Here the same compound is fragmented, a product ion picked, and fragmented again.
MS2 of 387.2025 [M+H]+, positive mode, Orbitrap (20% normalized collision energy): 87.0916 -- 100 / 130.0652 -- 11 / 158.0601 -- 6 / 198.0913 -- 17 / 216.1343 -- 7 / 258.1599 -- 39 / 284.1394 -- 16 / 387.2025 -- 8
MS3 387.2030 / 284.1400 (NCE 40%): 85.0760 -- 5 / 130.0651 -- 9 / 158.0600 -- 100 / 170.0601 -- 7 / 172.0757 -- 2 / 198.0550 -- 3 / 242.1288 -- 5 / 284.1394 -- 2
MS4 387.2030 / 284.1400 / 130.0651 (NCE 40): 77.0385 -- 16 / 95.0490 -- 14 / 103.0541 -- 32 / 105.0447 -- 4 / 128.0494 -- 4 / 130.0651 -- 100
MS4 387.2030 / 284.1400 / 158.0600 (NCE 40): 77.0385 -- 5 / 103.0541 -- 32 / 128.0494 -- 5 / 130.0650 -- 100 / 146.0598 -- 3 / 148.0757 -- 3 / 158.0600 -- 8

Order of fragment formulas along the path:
C20H27N4O4+, minus C4H9NO2 gives C16H18N3O2+, minus C7H10N2O2 gives C9H8N+
FORMULA: C20H26N4O4
SMILES: COC(=O)C(C)NC(=O)N1CCN(C(=O)CCc2c[nH]c3ccccc23)CC1
